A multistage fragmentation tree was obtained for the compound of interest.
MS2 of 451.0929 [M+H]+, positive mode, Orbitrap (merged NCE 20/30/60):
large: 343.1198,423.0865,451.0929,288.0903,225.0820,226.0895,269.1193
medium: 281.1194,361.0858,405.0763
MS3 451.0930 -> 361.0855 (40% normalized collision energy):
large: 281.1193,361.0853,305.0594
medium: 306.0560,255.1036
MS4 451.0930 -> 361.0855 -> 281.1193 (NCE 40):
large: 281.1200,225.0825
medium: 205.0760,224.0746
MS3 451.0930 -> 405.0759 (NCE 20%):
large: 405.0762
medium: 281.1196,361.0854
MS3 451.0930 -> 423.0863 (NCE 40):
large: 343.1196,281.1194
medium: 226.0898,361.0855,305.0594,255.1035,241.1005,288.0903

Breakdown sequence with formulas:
C17H17FN6O6P+ -(H2N2O)-> C17H15FN4O5P+
C17H17FN6O6P+ -(N2)-> C17H17FN4O6P+
- Provide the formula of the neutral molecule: C17H16FN6O6P
- What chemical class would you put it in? Organoheterocyclic compounds > Pyridines and derivatives > Phenylpyridines
- Structure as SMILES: n1nn(C)nc1-c1ccc(-c2ccc(N3CC(COP(=O)(O)O)OC3=O)cc2F)cn1
- Assigned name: Tedizolid phosphate
